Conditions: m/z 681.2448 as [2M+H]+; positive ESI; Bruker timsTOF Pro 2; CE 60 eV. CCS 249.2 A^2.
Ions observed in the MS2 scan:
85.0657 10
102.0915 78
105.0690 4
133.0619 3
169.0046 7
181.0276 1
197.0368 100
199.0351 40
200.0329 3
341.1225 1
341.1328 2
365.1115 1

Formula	C16H21ClN2O4
Fragments	197.0368 C10H10ClO2+; 105.0690 C8H9+; 102.0915 C5H12NO+; 85.0657 C5H9O+
Smiles	O=C(NCc1cc(Cl)c2c(c1)OCCCO2)NCC1CCOC1
